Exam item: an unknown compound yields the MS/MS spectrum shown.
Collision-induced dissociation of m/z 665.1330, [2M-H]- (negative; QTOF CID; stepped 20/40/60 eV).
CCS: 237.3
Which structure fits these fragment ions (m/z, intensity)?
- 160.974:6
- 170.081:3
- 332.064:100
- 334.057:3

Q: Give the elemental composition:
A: C13H19NO5S2
Q: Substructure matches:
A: carboxylic acid, amide, sulfone, thiophene
Q: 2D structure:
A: O=C(O)C(CNC(=O)c1ccc(S(C)(=O)=O)s1)CC(C)C
